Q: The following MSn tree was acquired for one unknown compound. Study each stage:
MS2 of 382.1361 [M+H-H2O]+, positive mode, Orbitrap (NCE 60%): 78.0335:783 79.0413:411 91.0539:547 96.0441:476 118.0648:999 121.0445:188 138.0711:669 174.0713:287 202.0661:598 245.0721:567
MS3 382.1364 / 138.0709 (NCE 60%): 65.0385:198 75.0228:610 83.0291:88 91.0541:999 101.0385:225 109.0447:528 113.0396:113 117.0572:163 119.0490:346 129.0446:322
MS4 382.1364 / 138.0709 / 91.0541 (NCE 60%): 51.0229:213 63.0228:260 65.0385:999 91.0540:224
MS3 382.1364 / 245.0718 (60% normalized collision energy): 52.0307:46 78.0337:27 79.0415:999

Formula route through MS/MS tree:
C21H18F2N3O2+, minus C13H9FN2O2 gives C8H9FN+, minus CH2FN gives C7H7+
C21H18F2N3O2+, minus C8H8FN gives C13H10FN2O2+
formula: C21H19F2N3O3
smiles: O=C(NCc1ccc(Oc2cccnc2)c(F)c1)NCC(O)c1ccc(F)cc1
